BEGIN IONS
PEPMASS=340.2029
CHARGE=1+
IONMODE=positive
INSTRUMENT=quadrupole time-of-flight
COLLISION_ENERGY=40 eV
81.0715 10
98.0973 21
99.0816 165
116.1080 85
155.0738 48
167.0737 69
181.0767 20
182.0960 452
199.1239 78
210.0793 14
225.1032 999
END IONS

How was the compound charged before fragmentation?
[M+H]+
Provide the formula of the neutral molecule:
C20H25N3O2
Structure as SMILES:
c1cc(-c2cccnc2)ccc1C(C)NC(=O)NC(C)C1CCCO1
